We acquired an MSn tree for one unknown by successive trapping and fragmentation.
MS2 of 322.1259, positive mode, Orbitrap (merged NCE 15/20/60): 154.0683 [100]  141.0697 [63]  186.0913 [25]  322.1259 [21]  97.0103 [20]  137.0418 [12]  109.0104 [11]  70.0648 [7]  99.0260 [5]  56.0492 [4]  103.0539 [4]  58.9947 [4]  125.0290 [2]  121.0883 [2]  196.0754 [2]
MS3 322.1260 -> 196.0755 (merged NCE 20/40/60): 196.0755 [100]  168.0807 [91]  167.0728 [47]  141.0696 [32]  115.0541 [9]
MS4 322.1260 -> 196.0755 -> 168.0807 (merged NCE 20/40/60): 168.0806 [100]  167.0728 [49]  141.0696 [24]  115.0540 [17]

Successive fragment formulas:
C20H20NOS+ -(C7H10S)-> C13H10NO+ -(CO)-> C12H10N+
- Adduct: [M+H]+
- Formula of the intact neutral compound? C20H19NOS
- So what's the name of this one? 2-(naphthalen-1-yl)-N-{[1-(thiophen-3-yl)cyclopropyl]methyl}acetamide
- Structure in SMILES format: O=C(Cc1cccc2ccccc12)NCC1(c2ccsc2)CC1
